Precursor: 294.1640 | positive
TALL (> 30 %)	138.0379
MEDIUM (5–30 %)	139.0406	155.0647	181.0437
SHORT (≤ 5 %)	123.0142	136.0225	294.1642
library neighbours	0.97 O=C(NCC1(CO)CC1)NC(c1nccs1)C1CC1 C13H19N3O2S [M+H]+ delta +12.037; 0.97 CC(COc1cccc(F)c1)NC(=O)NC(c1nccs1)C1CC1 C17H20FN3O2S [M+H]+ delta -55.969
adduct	[M+H]+
candidate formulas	C15H23N3OS (+1.8 ppm), C13H25FNO3P (+3.8 ppm), C17H21F2NO (-8.2 ppm); 18 CHNOPSFCl formulas within 10 ppm
formula	C15H23N3OS
fragments	181.0437 C8H9N2OS+; 155.0647 C7H11N2S+; 138.0379 C7H8NS+
smiles	CCCC1(CNC(=O)NC(c2nccs2)C2CC2)CC1
instrument	Bruker timsTOF Pro 2
collision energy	20 eV
ccs	172.5
